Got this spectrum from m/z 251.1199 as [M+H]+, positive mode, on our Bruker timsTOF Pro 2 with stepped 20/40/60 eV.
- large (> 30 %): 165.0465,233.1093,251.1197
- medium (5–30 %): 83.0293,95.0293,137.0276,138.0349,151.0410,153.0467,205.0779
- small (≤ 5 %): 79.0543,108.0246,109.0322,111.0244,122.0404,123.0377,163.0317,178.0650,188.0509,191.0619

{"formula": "C13H15FN2O2", "smiles": "CC1CN(c2nc3ccc(F)cc3o2)CCC1O", "name": "1-(6-fluoro-1,3-benzoxazol-2-yl)-3-methylpiperidin-4-ol"}
